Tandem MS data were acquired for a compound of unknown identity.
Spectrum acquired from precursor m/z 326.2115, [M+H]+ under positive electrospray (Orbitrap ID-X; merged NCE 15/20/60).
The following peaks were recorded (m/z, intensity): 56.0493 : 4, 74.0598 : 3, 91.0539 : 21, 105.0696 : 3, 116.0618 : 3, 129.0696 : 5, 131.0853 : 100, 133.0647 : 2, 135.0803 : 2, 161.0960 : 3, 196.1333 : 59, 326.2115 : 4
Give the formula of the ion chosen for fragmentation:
C21H28NO2+
Hallmark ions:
91.0539 = benzyl/tropylium
Formula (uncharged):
C21H27NO2
Q: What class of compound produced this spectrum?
Benzenoids > Tetralins
Structure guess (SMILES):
CCc1ccccc1OCC(O)CNC1CCCc2ccccc21
